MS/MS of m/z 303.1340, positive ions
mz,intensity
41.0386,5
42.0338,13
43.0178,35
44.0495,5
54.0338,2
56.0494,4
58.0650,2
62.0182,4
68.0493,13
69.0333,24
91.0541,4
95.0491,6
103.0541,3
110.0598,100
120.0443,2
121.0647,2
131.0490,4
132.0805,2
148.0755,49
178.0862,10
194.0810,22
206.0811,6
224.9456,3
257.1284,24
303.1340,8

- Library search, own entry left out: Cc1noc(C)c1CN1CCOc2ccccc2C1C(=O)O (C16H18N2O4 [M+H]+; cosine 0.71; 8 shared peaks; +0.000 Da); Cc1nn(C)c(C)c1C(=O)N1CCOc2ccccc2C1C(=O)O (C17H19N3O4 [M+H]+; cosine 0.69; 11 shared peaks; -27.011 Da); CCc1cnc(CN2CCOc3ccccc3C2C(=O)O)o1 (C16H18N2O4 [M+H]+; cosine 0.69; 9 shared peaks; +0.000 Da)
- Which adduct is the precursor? [M+H]+
- What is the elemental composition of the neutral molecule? C16H18N2O4
- Molecular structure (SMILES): Cc1nc(CN2CCOc3ccccc3C2C(=O)O)oc1C
- Instrument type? Orbitrap ID-X, MSn scans merged into one pseudo-MS2
- CE: NCE 20/30/40/60 merged
